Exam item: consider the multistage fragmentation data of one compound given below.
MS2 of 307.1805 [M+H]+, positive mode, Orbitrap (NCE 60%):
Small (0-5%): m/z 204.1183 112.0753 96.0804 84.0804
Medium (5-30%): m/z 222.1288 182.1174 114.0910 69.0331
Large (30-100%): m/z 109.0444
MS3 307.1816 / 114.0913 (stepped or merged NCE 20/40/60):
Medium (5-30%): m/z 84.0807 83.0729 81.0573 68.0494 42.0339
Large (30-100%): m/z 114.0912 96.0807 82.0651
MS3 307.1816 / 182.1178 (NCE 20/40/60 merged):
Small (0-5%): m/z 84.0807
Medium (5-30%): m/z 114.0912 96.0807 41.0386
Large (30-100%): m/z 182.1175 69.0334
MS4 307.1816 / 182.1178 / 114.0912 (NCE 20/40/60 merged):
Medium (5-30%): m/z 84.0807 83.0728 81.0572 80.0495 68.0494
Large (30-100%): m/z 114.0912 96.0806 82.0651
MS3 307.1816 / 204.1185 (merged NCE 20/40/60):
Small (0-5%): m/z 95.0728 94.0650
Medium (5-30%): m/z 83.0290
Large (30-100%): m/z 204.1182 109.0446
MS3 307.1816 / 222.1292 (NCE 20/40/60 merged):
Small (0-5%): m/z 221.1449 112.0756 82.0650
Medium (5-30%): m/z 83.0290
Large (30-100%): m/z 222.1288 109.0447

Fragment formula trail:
C17H24FN2O2+, minus C11H12FNO gives C6H12NO+
C17H24FN2O2+, minus C7H8FN gives C10H16NO2+, minus C4H4O gives C6H12NO+
C17H24FN2O2+, minus C4H9NO2 gives C13H15FN+
C17H24FN2O2+, minus C4H7NO gives C13H17FNO+
formula: C17H23FN2O2
smiles: O=C(NC1CN(Cc2cccc(F)c2)CCC1CO)C1CC1
